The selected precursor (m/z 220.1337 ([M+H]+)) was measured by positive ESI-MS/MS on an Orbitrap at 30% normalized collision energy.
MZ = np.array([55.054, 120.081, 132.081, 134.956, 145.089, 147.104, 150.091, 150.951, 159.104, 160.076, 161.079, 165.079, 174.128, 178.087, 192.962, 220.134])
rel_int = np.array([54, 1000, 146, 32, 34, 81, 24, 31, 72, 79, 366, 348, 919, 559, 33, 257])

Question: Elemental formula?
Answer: C13H17NO2
Question: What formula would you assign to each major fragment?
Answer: 178.087 C10H12NO2+; 174.128 C12H16N+; 120.081 C8H10N+
Question: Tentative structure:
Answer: C=C(C)CNc1ccc(C(C)C(=O)O)cc1
Question: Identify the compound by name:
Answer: alminoprofen
